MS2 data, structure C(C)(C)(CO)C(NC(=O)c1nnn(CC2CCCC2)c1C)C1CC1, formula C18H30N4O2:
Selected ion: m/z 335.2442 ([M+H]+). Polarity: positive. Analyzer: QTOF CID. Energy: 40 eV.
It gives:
* 192.1140 (100)
* 83.0862 (51)
* 124.1128 (29)
* 109.1020 (25)
* 209.1407 (20)
* 136.1132 (19)
* 210.1241 (10)
Ion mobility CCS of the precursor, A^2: 189.3
